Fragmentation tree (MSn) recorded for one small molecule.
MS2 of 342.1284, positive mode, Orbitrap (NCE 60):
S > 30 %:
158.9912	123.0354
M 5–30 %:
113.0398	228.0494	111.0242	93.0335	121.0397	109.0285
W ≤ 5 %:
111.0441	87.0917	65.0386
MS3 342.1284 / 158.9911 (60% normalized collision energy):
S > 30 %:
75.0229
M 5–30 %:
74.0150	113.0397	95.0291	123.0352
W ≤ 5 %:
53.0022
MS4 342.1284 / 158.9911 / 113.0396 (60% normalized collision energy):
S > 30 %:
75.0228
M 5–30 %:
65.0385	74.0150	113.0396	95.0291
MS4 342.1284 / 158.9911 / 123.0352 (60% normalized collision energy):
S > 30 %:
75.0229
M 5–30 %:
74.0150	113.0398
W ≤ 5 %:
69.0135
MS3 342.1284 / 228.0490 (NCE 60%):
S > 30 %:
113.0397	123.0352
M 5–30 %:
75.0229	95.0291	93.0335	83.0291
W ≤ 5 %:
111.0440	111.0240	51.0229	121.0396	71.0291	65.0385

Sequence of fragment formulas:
C15H21FN3O3S+, minus C9H17N3O gives C6H4FO2S+
C15H21FN3O3S+, minus C5H10N2O gives C10H11FNO2S+
{"adduct": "[M+H]+", "formula": "C15H20FN3O3S", "smiles": "O=C(C1CCCN1S(=O)(=O)c1ccccc1F)N1CCNCC1"}
